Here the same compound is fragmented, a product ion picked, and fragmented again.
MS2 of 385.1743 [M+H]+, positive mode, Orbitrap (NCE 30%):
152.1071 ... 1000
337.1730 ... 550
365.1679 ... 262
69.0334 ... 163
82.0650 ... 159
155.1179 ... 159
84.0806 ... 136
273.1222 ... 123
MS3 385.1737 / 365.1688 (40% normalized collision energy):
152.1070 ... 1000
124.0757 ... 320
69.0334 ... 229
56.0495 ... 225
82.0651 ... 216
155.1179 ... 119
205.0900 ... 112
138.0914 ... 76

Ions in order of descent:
C19H24F3N2O3+, minus FH gives C19H23F2N2O3+
Q: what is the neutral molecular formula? C19H23F3N2O3. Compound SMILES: CC(Oc1ccccc1C(F)(F)F)C(=O)N1CCC(NC(=O)C2CC2)CC1.
